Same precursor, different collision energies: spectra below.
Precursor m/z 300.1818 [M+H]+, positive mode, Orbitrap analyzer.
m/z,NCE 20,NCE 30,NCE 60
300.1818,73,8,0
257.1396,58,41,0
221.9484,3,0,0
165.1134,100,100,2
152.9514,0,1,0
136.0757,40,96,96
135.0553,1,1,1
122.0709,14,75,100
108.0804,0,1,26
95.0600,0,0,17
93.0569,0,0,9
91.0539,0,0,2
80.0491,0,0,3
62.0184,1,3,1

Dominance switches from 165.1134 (C8H13N4+) to 122.0709 (C6H8N3+) across the collision energy range.
1. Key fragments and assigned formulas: 257.1396 C14H17N4O+, 165.1134 C8H13N4+, 136.0757 C8H10NO+, 122.0709 C6H8N3+, 108.0804 C7H10N+
2. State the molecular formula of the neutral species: C16H21N5O
3. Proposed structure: Cc1cc(C)c(CNc2ncnc3c2CN(C)CC3)c(=O)[nH]1
4. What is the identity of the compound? 4,6-dimethyl-3-[({6-methyl-5H,6H,7H,8H-pyrido[4,3-d]pyrimidin-4-yl}amino)methyl]-1,2-dihydropyridin-2-one
